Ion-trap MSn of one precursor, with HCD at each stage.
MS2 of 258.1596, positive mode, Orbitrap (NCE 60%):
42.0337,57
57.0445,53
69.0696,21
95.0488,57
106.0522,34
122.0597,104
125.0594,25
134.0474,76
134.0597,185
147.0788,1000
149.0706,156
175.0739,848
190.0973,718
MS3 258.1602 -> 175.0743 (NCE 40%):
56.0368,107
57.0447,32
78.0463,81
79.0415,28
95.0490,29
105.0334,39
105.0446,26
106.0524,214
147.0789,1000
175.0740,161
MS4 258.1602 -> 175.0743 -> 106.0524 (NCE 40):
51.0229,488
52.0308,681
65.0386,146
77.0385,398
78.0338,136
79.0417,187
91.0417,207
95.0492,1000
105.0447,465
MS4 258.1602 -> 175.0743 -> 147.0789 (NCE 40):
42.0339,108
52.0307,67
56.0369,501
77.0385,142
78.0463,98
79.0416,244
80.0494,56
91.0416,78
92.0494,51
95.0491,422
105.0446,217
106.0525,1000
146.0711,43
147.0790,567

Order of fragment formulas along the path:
C15H20N3O+ -(C6H11)-> C9H9N3O+ -(C3H3NO)-> C6H6N2+
C15H20N3O+ -(C6H11)-> C9H9N3O+ -(CO)-> C8H9N3+
- Ion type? [M+H]+
- Composition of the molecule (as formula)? C15H19N3O
- Write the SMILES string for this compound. C1CCC(n2nc(C)nc2-c2ccc(OC)cc2)C1
